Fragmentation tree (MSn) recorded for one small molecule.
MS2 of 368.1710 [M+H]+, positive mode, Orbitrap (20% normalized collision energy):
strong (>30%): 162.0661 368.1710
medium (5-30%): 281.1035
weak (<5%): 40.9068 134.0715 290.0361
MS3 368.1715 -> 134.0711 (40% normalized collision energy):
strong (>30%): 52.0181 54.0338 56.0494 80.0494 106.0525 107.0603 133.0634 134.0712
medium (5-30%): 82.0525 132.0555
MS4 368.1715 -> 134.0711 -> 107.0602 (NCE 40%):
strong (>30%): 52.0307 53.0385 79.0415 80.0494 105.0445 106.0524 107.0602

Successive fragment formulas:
C19H22N5O3+ -(C12H14N2O3)-> C7H8N3+ -(CHN)-> C6H7N2+
What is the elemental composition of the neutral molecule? C19H21N5O3
Enter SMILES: Nc1nc(C2CC2)ncc1C(=O)Nc1cccc(C(=O)N2CCOCC2)c1
